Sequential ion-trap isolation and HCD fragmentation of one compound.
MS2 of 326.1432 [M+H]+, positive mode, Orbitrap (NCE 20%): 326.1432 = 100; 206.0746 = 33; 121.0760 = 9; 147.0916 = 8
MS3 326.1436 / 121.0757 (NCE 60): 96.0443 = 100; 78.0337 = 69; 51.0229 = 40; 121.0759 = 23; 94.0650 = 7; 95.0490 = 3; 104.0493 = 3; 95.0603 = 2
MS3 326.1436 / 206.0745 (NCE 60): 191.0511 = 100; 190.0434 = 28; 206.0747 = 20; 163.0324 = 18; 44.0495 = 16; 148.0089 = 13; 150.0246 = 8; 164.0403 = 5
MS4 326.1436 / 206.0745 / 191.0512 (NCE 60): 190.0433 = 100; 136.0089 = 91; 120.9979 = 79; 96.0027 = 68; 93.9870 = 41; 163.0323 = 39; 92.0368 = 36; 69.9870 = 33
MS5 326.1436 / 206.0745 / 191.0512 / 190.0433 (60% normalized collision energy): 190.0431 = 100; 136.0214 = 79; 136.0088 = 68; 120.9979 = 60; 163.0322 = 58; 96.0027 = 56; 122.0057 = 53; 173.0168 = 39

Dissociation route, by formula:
C17H20N5S+, minus C10H11N3S gives C7H9N2+
C17H20N5S+, minus C7H8N2 gives C10H12N3S+, minus CH3 gives C9H9N3S+, minus H gives C9H8N3S+
{"formula": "C17H19N5S", "smiles": "CCc1cc2c(N3CCN(c4ccccn4)CC3)ncnc2s1"}
